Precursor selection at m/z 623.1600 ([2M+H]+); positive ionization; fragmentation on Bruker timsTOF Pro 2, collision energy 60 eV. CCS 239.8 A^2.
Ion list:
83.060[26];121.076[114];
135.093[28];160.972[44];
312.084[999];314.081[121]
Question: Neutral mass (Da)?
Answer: 311.0762
Question: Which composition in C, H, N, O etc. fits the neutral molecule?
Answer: C13H17N3O2S2
Question: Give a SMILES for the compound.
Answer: n12ccnc1CC(CNS(=O)(=O)c1ccc(C)s1)CC2
